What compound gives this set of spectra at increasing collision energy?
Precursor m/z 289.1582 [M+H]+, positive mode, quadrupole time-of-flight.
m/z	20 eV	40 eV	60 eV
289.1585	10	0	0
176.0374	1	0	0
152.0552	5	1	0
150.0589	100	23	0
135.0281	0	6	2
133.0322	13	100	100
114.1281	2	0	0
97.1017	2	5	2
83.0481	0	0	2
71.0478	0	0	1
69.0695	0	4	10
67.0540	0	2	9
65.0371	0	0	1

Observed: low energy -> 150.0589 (C5H12NO2S+) base peak; high energy -> 133.0322 (C5H9O2S+) base peak.
fragments: 150.0589 C5H12NO2S+; 133.0322 C5H9O2S+; 69.0695 C5H9+
formula: C13H24N2O3S
smiles: CC1(CNC(=O)NCC2CCS(=O)(=O)C2)CCCC1
